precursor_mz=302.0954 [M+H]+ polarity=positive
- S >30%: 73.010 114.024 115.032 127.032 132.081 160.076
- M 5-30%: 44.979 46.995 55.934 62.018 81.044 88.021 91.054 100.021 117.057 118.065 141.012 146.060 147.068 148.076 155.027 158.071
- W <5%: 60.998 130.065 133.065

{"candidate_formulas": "C13H17FNO4P (+0.7 ppm), C15H15N3O2S (-1.2 ppm), C9H21Cl2N5S (-4.5 ppm); 22 CHNOPSFCl formulas within 5 ppm", "formula": "C15H15N3O2S", "smiles": "Cc1cnc(NC(=O)COc2cccc3c2ccn3C)s1", "name": "2-[(1-methyl-1H-indol-4-yl)oxy]-N-(5-methyl-1,3-thiazol-2-yl)acetamide", "instrument": "Orbitrap ID-X", "collision_energy": "60% (normalized)"}
